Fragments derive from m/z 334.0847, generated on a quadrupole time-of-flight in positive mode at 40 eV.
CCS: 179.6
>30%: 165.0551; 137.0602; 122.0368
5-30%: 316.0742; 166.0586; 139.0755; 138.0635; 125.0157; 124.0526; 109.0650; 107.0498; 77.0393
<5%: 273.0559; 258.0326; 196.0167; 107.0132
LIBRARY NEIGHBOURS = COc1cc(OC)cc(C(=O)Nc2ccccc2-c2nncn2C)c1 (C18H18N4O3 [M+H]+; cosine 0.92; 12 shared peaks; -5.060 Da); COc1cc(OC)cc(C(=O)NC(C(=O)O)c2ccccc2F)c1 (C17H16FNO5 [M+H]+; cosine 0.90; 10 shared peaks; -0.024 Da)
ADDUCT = [M+H]+
CANDIDATE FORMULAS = C17H16ClNO4 (+1.9 ppm), C14H18F2NO2PS (+3.1 ppm), C7H15Cl2F2N9 (-6.4 ppm); 78 CHNOPSFCl formulas within 10 ppm
FORMULA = C17H16ClNO4
FRAGMENTS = 316.0742 C17H15ClNO3+; 165.0551 C9H9O3+; 139.0755 C8H11O2+; 137.0602 C8H9O2+; 125.0157 C7H6Cl+; 109.0650 C7H9O+; 107.0498 C7H7O+; 77.0393 C6H5+
DIAGNOSTIC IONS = 125.0157 = chlorobenzyl, 77.0393 = phenyl
SMILES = COc1cc(OC)cc(C(=O)Nc2cc(Cl)cc3c2OCC3)c1
